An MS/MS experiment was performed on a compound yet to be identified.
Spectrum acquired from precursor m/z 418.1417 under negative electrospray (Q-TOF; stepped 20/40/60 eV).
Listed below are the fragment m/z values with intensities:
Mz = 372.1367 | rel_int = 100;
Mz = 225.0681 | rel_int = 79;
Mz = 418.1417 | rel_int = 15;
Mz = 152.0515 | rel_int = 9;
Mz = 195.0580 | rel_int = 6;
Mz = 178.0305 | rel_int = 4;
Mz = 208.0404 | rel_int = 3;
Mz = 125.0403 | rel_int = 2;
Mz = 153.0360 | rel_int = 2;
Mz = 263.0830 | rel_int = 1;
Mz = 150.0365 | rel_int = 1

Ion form [M+HCOO]-; neutral M computed as 418.1417 - 44.9982 = 373.1435.
Formula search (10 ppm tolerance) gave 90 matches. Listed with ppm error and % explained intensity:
C15H19N9OS +0.5 ppm, 100%
C19H20FN3O4 -0.8 ppm, 100%
C22H19N3O3 +2.3 ppm, 100%
C20H16FN7 -4.4 ppm, 100%
Fragment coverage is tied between C19H20FN3O4 and C22H19N3O3; the assignment is C19H20FN3O4 (-0.8 ppm, RDBE 11).
Can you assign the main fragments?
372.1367 C19H19FN3O4-, loss of formic acid from the adduct (CH2O2)
225.0681 C10H10FN2O3-, loss of C10H11NO3
195.0580 C9H8FN2O2-, loss of C11H13NO4
178.0305 C9H5FNO2-, loss of C11H16N2O4
152.0515 C8H7FNO-, loss of C12H14N2O5
Substructure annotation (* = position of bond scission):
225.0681 *NC(=O)NCc1cc(F)cc2c1OCOC2
This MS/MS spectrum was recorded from O1COCc2cc(F)cc(CNC(=O)NC3CCOC3c3ccncc3)c21, which has the formula C19H20FN3O4.
Caveat: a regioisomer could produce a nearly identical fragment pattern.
